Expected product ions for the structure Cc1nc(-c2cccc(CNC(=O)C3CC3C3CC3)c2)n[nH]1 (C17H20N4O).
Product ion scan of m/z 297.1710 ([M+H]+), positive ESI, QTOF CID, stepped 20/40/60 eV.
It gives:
77.039 4
104.050 10
115.055 2
116.051 8
131.061 11
143.073 3
144.081 4
160.088 3
171.080 2
172.088 100
297.171 42
